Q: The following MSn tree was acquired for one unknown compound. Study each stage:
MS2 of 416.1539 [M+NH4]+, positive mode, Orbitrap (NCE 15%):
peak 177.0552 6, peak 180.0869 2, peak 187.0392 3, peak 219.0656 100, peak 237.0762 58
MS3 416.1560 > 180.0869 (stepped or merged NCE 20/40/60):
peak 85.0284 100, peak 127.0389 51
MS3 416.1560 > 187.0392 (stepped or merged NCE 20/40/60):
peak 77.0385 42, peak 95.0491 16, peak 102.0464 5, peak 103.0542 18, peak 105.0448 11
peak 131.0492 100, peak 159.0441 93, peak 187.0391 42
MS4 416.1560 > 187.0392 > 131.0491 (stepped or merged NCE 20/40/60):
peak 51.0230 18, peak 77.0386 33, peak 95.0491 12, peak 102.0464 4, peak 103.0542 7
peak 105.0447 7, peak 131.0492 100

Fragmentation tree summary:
C18H26NO10+ -(C7H19NO7)-> C11H7O3+ -(C2O2)-> C9H7O+
Formula: C18H22O10
Smiles: COc1cc2occc2c(OC2OC(CO)C(O)C(O)C2O)c1CCC(=O)O
